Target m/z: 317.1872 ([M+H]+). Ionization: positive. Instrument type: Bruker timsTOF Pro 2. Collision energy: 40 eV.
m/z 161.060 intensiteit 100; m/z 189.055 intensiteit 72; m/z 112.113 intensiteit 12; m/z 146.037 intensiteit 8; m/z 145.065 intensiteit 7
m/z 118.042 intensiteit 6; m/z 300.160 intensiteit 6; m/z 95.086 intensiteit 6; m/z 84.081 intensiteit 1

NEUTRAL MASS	316.1787
FORMULA	C18H24N2O3
FRAGMENTS	189.055 C11H9O3+; 161.060 C10H9O2+; 112.113 C7H14N+
RDBE	8
SMILES	COc1ccc2c(c1)C=C(C(=O)N1CCCCC1C(C)N)CO2
